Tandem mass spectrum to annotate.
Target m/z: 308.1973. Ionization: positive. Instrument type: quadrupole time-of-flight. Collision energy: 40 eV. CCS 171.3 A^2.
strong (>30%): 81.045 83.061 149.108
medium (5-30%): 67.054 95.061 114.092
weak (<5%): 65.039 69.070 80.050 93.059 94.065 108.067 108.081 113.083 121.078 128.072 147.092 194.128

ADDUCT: [M+H]+
NEUTRAL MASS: 307.1896
PRECURSOR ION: C16H26N3O3+
FRAGMENTS: 149.108 C9H13N2+; 114.092 C6H12NO+; 108.081 C7H10N+; 95.061 C5H7N2+; 83.061 C4H7N2+; 81.045 C4H5N2+; 69.070 C5H9+; 67.054 C5H7+
FORMULA: C16H25N3O3
RDBE: 6
GROUPS: carboxylic acid; methoxy; tertiary amine; pyrrolidine; pyrazole
SMILES: COCC1(C(=O)O)CCCN1Cc1ccnn1C1CCCC1
